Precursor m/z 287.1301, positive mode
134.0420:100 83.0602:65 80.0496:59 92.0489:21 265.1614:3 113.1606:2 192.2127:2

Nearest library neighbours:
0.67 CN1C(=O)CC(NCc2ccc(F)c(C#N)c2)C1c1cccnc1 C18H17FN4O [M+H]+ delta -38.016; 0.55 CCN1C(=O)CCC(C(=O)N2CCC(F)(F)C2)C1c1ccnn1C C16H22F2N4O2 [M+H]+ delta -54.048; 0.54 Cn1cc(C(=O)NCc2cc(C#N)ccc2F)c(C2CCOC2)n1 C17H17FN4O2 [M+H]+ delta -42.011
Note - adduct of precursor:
[M+H]+
Which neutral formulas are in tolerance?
C15H15FN4O (-0.6 ppm), C7H19FN6O3S (+1.7 ppm), C9H17F3N4O3 (-8.6 ppm); 31 CHNOPSFCl formulas within 10 ppm
Candidate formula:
C15H15FN4O
Precursor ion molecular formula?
C15H16FN4O+
Assign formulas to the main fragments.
134.0420 C8H5FN+, 92.0489 C6H6N+, 83.0602 C4H7N2+, 80.0496 C5H6N+
Detected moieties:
secondary amine; nitrile; benzene ring; pyrazole; aryl fluoride
Identify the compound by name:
4-fluoro-3-({[(2S,3S)-2-(1H-pyrazol-5-yl)oxolan-3-yl]amino}methyl)benzonitrile
Annotated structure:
N#Cc1ccc(F)c(CNC2CCOC2c2ccn[nH]2)c1
Instrument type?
Bruker timsTOF Pro 2
CE:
60 eV
Collision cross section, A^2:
185.5
